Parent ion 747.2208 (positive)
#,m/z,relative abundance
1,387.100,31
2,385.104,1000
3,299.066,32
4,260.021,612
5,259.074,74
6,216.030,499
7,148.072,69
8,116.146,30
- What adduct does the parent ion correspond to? [2M+Na]+
- Identify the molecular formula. C17H19ClN4O3
- Present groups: carboxylic acid; amide; benzene ring; aryl chloride
- Which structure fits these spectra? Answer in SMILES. Cc1nc(C(=O)N(CC(C)C(=O)O)C2CC2)nn1-c1ccc(Cl)cc1
- Instrument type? Bruker timsTOF Pro 2
- CE: 60 eV
- CCS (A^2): 270.4
